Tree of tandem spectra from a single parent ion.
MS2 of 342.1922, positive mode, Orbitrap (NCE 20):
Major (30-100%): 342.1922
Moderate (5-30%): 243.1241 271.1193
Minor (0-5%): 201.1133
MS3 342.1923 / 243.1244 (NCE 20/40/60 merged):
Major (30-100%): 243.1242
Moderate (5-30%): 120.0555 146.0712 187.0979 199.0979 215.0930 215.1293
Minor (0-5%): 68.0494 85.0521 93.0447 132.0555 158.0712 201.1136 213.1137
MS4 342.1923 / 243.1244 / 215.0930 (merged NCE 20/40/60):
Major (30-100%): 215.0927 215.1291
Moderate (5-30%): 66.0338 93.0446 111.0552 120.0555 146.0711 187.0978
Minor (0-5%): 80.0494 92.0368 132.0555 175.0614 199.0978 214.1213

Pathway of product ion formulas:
C18H24N5O2+, minus C5H9NO gives C13H15N4O+, minus C2H4 gives C11H11N4O+
Which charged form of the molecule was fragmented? [M+H]+
Top-ranked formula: C18H23N5O2
Enter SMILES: C1(c2cc3c(N4CCOC(C(=O)N5CCCC5)C4)nccn3n2)CC1
